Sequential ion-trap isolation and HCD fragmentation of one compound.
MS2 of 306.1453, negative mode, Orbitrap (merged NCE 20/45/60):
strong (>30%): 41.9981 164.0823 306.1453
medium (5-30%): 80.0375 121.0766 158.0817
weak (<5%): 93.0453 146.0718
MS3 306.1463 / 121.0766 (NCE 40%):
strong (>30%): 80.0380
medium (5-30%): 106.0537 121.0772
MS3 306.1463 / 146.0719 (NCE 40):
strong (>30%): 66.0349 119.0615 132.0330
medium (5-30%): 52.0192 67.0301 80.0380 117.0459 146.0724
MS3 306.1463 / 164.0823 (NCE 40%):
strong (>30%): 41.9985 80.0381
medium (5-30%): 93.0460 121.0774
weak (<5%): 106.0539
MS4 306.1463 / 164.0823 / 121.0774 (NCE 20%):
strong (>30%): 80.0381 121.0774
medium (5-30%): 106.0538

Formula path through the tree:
C15H20N3O4-, minus C8H11NO4 gives C7H9N2-
C15H20N3O4-, minus C7H12O4 gives C8H8N3-
C15H20N3O4-, minus C7H10O3 gives C8H10N3O-, minus CHNO gives C7H9N2-
Adduct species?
[M-H]-
Neutral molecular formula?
C15H21N3O4
Candidate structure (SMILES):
O=C(O)CC1(NC(=O)C2CCc3cncn3C2)CCCOC1
